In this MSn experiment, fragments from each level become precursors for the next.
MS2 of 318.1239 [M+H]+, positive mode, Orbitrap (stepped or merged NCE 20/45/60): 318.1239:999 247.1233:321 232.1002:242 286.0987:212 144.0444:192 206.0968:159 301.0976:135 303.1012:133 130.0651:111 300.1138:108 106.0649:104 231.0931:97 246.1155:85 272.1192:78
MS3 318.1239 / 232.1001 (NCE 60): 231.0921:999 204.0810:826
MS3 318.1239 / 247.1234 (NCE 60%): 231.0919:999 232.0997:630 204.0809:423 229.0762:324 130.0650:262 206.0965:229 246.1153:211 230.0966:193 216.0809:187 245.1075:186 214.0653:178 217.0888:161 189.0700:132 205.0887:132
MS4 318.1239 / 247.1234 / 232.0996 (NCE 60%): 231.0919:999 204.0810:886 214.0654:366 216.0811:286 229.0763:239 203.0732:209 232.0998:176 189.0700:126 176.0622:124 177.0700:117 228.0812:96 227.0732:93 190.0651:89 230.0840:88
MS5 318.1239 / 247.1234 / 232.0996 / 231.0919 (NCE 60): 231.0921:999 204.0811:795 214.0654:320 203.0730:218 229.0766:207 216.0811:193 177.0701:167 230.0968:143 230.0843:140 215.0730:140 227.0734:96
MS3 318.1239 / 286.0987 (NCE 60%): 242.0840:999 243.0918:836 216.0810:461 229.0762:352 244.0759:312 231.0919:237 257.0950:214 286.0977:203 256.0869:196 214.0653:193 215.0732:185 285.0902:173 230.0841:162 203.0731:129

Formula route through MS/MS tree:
C19H16N3O2+, minus C3H4NO2 gives C16H12N2+
C19H16N3O2+, minus C2HNO2 gives C17H15N2+, minus CH3 gives C16H12N2+, minus H gives C16H11N2+
C19H16N3O2+, minus CH4O gives C18H12N3O+
Anyone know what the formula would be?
C19H15N3O2
2D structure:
c1c(N)cccc1C1=C(c2cn(C)c3ccccc23)C(=O)NC1=O
Name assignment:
CP21R7
